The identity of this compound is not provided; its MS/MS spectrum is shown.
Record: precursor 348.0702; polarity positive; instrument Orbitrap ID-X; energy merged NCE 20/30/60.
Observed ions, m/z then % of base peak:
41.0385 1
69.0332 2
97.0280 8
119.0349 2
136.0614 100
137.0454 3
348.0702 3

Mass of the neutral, [M+H]+ basis: 348.0702 - 1.0073 = 347.0629 Da
Mass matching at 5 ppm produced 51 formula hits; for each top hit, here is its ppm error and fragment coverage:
C15H8F3N5O2 -0.2 ppm, 100%
C10H14N5O7P -0.5 ppm, 100%
C11H14ClN5O6 -1.0 ppm, 100%
C12H9F4N5O3 -3.5 ppm, 100%
Coverage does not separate C10H14N5O7P from C15H8F3N5O2; the formula is C10H14N5O7P (-0.5 ppm, RDBE 7).
Explaining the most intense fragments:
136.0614 C5H6N5+, loss of C5H9O7P; protonated adenine
97.0280 C5H5O2+, loss of C5H10N5O5P
Each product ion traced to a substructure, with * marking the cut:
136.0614 *n1cnc2c(N)ncnc21
Conclusion: 5'-adenylic acid, C10H14N5O7P, c1nc2c(N)ncnc2n1C1OC(COP(=O)(O)O)C(O)C1O.
Caveat: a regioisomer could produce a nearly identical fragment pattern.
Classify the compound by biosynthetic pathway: Carbohydrates / Nucleosides
